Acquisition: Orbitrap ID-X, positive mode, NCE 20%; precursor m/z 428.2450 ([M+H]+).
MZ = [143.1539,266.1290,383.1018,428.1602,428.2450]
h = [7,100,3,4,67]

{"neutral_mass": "427.2372", "formula": "C26H29N5O", "precursor_ion": "C26H30N5O+", "fragments": "266.1290 C16H16N3O+", "groups": "amide, aniline nitrogen, benzene ring, piperidine, piperazine", "smiles": "O=C(C1CCCN(c2ccc(-c3ccccc3)nn2)C1)N1CCN(c2ccccc2)CC1"}
